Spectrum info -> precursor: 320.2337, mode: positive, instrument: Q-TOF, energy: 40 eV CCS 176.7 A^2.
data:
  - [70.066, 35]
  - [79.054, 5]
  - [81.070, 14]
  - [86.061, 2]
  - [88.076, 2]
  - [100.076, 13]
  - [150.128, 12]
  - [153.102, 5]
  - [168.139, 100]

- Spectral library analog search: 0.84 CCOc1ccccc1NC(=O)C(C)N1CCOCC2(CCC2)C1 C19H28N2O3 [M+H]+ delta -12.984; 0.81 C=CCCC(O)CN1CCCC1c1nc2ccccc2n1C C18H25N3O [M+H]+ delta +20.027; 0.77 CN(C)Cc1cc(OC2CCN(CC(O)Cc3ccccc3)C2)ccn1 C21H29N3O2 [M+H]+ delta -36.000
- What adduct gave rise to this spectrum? [M+H]+
- Give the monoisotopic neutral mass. 319.2260
- Formulas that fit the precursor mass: C11H29N9S (-0.8 ppm), C18H29N3O2 (+1.4 ppm), C14H25N9 (+9.8 ppm); 11 CHNOPSFCl formulas within 10 ppm
- Best-fit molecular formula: C18H29N3O2
- Precursor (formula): C18H30N3O2+
- What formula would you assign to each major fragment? 168.139 C10H18NO+; 153.102 C8H13N2O+; 150.128 C10H16N+; 100.076 C5H10NO+; 81.070 C6H9+; 79.054 C6H7+; 70.066 C4H8N+
- Write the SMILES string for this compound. CN(C)Cc1cc(OC2CCN(C3CCCCC3O)C2)ccn1
- Identity: 2-[3-({2-[(dimethylamino)methyl]pyridin-4-yl}oxy)pyrrolidin-1-yl]cyclohexan-1-ol
